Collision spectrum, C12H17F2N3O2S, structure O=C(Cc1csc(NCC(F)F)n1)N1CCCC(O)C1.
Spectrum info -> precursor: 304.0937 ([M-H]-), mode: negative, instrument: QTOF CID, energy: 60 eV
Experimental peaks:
Peak m/z = 69.9887 82.9839 85.0208 97.9945 108.9870 135.9861 137.9888 162.9977
Abundance = 20.5 15.1 35.5 14.3 13.1 14.9 100.0 23.7
